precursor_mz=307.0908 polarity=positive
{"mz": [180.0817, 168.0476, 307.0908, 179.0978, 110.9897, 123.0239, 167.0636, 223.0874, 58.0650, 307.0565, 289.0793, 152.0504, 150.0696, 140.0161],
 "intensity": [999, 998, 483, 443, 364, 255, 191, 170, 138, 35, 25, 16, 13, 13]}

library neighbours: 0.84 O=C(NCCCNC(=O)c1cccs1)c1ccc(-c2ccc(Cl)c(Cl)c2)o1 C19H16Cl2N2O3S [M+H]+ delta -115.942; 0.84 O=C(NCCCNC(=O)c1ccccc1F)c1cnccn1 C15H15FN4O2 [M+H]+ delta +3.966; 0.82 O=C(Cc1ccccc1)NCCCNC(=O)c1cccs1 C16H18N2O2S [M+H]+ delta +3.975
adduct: [M+H]+
neutral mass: 306.0838
candidate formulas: C15H15FN2O2S (-1.0 ppm), C13H9F3N6 (-1.8 ppm), C12H16F2N2O3S (-4.7 ppm); 31 CHNOPSFCl formulas within 5 ppm
formula: C15H15FN2O2S
groups: amide; benzene ring; thiophene; aryl fluoride
name: N-(3-{[(2-fluorophenyl)carbonyl]amino}propyl)thiophene-2-carboxamide
smiles: O=C(NCCCNC(=O)c1ccccc1F)c1cccs1
instrument: Orbitrap ID-X
collision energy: 20% (normalized)
